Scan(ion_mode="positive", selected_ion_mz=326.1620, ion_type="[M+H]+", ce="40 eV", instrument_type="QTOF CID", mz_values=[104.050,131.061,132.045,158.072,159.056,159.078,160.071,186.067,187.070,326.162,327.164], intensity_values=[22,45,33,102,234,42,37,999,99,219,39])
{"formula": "C17H19N5O2", "smiles": "Cc1cc(-n2cncn2)ccc1C(=O)N1CCCC2C(=O)NCC21"}
